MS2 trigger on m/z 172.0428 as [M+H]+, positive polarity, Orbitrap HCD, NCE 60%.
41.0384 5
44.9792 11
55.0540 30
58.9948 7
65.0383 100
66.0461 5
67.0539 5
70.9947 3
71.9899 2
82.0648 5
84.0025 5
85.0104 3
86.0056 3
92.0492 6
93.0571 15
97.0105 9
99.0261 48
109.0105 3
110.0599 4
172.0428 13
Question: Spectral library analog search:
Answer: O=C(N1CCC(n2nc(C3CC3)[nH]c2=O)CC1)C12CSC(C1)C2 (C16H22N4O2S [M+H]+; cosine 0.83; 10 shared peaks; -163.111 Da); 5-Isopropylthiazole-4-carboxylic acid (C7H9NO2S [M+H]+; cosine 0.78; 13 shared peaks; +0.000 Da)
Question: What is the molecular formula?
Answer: C7H9NO2S
Question: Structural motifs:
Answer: carboxylic acid; thiazole
Question: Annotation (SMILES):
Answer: CC(C)c1csc(C(=O)O)n1
Question: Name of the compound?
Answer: 4-ISOPROPYLTHIAZOLE-2-CARBOXYLIC ACID
